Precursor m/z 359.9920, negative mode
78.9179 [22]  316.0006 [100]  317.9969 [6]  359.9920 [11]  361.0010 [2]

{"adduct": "[M-H]-", "formula": "C13H16BrNO4S", "neutral_losses": "CO2 (carbon dioxide) to 316.0006", "smiles": "CCC1C(C(=O)O)CCN1S(=O)(=O)c1ccccc1Br", "name": "1-(2-bromobenzenesulfonyl)-2-ethylpyrrolidine-3-carboxylic acid", "instrument": "Bruker timsTOF Pro 2", "collision_energy": "20 eV", "ccs": "186.1"}
